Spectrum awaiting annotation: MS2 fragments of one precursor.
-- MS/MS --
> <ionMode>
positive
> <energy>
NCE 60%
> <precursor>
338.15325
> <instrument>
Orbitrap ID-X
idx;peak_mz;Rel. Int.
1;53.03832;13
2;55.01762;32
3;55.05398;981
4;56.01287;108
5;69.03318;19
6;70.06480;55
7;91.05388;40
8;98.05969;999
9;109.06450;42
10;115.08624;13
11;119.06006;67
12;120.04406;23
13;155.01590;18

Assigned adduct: [M+H]+. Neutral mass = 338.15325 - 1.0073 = 337.1460 Da.
formula_candidates=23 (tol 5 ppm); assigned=C16H23N3O3S; error=-0.1 ppm; rdbe=7
How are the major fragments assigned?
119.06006 C7H7N2+, loss of C9H17NO3S
98.05969 C5H8NO+, loss of C11H16N2O2S
70.06480 C4H8N+, loss of C12H16N2O3S; pyrrolinium (proline/pyrrolidine immonium)
56.01287 C2H2NO+, loss of C14H22N2O2S
55.05398 C4H7+, loss of C12H17N3O3S
The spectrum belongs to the C16H23N3O3S compound Cc1ccc(S(=O)(=O)N2CCN(C(=O)N3CCCC3)CC2)cc1.
